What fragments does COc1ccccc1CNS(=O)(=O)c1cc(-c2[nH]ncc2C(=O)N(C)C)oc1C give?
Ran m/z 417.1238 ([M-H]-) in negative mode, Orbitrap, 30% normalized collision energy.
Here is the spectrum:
64.970 7 HO2S-
79.981 27 H2NO2S-
198.022 2 C8H8NO3S-
200.038 10 C8H10NO3S-
216.077 17 C11H10N3O2-
218.093 10 C11H12N3O2-
311.081 100 C12H15N4O4S-
417.124 15 C19H21N4O5S-
